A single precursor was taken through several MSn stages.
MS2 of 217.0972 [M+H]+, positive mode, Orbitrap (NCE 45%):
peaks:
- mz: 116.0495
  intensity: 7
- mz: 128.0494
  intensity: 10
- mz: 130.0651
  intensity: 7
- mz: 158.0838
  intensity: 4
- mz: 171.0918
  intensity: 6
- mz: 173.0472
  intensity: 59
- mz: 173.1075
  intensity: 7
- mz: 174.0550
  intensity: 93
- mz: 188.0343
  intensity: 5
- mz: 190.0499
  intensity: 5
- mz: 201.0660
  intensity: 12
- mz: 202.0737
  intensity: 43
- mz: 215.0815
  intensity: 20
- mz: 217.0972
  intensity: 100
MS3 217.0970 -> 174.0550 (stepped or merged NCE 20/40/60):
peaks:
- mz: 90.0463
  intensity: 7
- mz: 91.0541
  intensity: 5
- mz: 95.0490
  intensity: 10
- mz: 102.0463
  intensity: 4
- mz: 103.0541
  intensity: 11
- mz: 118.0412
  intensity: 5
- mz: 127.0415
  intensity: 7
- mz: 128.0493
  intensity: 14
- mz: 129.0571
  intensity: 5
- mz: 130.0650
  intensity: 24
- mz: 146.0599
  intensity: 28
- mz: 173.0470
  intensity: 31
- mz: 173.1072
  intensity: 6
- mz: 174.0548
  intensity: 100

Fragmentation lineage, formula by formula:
C12H13N2O2+ -(C2H5N)-> C10H8NO2+
Molecular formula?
C12H12N2O2
Inferred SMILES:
N(C)(C)c1cc(C(=O)O)c2ccccc2n1
